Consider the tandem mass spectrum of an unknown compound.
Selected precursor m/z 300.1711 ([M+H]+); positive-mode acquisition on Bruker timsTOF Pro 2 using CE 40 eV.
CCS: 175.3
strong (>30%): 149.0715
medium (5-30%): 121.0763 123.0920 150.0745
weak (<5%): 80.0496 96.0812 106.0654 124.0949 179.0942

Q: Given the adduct [M+H]+, what is the neutral mass? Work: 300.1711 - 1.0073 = 299.1638 Da.
Of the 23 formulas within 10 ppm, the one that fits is C17H21N3O2 (+1.5 ppm, RDBE 9).
Subformula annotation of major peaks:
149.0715 C8H9N2O+, loss of C9H13NO
123.0920 C7H11N2+, loss of C10H11NO2
121.0763 C7H9N2+, loss of C10H13NO2
Putative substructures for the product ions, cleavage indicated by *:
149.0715 *C(=O)Nc1ccc(C)nc1C
123.0920 *Nc1ccc(C)nc1C
121.0763 *Nc1ccc(C)nc1C
Compound: Cc1ccc(NC(=O)NC(CO)Cc2ccccc2)c(C)n1; Formula: C17H21N3O2
